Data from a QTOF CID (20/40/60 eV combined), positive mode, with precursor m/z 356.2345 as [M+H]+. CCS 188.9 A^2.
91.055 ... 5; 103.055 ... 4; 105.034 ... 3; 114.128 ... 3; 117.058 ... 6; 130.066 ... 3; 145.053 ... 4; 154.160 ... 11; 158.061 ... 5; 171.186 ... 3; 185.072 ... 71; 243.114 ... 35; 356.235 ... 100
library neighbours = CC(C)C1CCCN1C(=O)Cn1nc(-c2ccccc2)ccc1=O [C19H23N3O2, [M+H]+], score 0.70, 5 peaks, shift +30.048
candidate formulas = C13H31ClFN7O (+2.7 ppm), C21H29N3O2 (+3.5 ppm), C13H33N5O4S (+5.3 ppm), C16H27F2N7 (-6.7 ppm), C14H26FN9O (+7.9 ppm); 30 CHNOPSFCl formulas within 10 ppm
formula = C21H29N3O2
smiles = CC1CC(C)CN(CC(C)NC(=O)Cc2cc(-c3ccccc3)on2)C1
